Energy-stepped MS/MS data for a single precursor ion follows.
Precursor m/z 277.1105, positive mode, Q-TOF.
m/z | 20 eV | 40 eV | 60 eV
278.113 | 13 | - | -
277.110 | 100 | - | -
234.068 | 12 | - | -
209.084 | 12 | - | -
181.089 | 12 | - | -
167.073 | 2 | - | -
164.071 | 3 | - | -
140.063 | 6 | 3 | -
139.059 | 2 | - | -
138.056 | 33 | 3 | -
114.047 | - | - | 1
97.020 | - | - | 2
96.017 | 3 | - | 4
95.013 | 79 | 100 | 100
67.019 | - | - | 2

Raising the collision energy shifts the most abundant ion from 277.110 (C13H14FN4O2+) to 95.013 (C5H3O2+).
1. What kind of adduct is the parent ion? [M+H]+
2. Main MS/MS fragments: 234.068 C11H9FN3O2+, 209.084 C9H10FN4O+, 181.089 C8H10FN4+, 138.056 C7H8NO2+, 95.013 C5H3O2+
3. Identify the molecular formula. C13H13FN4O2
4. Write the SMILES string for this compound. O=C(c1ccco1)N1CCN(c2ncc(F)cn2)CC1
